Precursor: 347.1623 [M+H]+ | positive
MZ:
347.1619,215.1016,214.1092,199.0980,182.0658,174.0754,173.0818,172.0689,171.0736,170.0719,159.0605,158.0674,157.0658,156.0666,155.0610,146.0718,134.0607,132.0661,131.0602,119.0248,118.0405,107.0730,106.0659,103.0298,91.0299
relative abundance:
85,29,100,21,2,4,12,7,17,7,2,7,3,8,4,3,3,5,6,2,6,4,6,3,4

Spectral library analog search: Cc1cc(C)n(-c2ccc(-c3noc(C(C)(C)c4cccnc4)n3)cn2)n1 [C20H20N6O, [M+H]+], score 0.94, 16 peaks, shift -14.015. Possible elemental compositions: C19H18N6O (+2.4 ppm), C19H26N2S2 (+3.7 ppm), C16H22N6OS (-7.4 ppm), C13H22F4N2O4 (+10.0 ppm); 64 CHNOPSFCl formulas within 10 ppm. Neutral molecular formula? C19H18N6O. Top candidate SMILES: Cc1ccc(Cc2nc(-c3ccc(-n4nc(C)cc4C)nc3)no2)cn1. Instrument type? Bruker timsTOF Pro 2. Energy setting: 20/40/60 eV combined. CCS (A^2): 194.0.
